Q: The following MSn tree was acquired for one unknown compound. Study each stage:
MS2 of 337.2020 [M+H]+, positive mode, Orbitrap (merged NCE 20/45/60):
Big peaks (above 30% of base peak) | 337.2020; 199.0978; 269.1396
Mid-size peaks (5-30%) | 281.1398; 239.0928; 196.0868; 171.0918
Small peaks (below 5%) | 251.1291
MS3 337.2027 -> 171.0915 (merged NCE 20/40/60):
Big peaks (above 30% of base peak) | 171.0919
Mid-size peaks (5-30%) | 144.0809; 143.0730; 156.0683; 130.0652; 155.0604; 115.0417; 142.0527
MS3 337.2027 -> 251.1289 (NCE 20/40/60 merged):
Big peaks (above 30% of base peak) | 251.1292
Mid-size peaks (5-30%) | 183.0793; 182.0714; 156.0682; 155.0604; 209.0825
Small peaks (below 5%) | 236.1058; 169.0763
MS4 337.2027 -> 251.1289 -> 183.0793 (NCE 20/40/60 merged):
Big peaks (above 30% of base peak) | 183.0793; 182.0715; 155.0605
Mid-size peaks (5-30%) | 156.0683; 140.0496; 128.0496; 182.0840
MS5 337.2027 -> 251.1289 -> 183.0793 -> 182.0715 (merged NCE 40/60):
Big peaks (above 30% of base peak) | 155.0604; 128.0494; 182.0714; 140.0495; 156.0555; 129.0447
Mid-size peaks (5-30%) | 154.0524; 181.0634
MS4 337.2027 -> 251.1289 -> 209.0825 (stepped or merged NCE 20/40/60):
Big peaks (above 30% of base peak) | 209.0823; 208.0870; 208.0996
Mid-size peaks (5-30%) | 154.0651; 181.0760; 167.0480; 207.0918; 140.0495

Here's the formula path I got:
C20H25N4O+ -(C9H14N2O)-> C11H11N2+
C20H25N4O+ -(C5H10O)-> C15H15N4+ -(C4H6N)-> C11H9N3+ -(H)-> C11H8N3+
C20H25N4O+ -(C5H10O)-> C15H15N4+ -(C3H6)-> C12H9N4+
Formula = C20H24N4O
Class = Quinolines and derivatives / Aminoquinolines and derivatives
Smiles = CCCc1nc(-c2cc3ccc(C)cc3nc2NC2CCCC2)no1
Name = N-cyclopentyl-7-methyl-3-(5-propyl-1,2,4-oxadiazol-3-yl)quinolin-2-amine
